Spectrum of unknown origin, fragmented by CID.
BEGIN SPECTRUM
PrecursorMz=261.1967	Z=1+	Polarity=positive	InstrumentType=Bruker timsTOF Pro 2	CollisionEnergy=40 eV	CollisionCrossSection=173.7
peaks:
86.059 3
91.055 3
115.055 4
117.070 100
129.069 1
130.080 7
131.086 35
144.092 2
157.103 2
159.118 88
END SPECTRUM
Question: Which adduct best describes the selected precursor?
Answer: [M+H]+
Question: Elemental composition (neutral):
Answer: C16H24N2O
Question: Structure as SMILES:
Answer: CC(CN)C(=O)NC(C)c1ccc2c(c1)CCCC2
